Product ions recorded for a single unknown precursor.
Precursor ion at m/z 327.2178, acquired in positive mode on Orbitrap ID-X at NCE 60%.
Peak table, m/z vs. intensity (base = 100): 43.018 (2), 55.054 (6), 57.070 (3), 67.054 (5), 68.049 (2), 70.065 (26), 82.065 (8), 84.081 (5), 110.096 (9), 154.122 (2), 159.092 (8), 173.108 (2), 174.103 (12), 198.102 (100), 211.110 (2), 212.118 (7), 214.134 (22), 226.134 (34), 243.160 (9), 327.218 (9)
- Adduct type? [M+H]+
- What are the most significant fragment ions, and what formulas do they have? 226.134 C14H16N3+; 198.102 C12H12N3+; 70.065 C4H8N+
- Chemical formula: C19H26N4O
- Enter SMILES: Cc1cc(C)c2ccc(NC3CCN(C4CCOCC4)C3)nc2n1
